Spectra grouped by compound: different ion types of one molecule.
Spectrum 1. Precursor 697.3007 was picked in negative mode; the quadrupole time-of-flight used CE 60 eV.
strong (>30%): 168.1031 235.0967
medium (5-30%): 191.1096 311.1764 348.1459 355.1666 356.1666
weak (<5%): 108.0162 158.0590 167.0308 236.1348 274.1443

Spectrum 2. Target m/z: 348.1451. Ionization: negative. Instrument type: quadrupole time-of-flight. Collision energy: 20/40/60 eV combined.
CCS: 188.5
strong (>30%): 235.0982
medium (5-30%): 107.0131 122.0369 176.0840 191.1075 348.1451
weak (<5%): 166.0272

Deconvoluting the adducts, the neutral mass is 349.1540 from 697.3007 as [2M-H]-; 349.1524 from 348.1451 as [M-H]-.
Formula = C18H23NO6
Fragments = from the [2M-H]- precursor, 348.1459 C18H22NO6-; 235.0967 C13H15O4-; 191.1096 C12H15O2-
Smiles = COc1cc(C(=O)N2CCOCC2C(=O)O)ccc1OC1CCCC1
